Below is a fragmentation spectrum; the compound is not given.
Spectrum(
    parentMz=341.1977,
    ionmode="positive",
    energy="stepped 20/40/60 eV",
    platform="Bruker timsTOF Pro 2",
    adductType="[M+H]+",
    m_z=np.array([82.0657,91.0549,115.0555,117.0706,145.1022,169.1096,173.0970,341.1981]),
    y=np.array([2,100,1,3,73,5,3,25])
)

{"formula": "C19H24N4O2", "groups": "amide; alcohol; benzene ring; pyrrolidine", "smiles": "c1ccccc1CC1(C(=O)N2CCC(O)(Cn3ccnn3)C2)CCC1"}
